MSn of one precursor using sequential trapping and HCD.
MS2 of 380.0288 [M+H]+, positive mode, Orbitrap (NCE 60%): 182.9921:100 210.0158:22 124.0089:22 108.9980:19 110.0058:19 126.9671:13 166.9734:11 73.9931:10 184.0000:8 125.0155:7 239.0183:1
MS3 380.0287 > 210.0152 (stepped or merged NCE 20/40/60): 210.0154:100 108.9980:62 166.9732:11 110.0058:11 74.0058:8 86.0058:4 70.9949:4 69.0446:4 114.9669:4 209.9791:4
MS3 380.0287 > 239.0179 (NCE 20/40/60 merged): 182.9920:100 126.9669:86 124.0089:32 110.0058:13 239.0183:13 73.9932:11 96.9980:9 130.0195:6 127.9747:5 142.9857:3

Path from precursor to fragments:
C16H15ClN3O2S2+ -(C8H7ClO2)-> C8H8N3S2+
C16H15ClN3O2S2+ -(C7H6ClO)-> C9H9N3OS2+
- Formula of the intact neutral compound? C16H14ClN3O2S2
- Propose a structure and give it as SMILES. Cc1cc(Cl)ccc1OC(C)C(=O)Nc1nnc(-c2cccs2)s1
- Can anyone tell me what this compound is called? 2-(4-chloro-2-methylphenoxy)-N-(5-thien-2-yl-1,3,4-thiadiazol-2-yl)propanamide
